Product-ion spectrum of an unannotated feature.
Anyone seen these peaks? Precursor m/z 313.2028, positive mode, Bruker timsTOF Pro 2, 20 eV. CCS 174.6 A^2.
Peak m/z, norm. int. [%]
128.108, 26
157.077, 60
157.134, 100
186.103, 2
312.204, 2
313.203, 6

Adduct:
[M+H]+
Q: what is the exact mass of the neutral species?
312.1950
Predicted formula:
C18H24N4O
Double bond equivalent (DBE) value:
9
SMILES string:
c1ccc(-c2n[nH]cc2CNCC2CN(C3CC3)CCO2)cc1
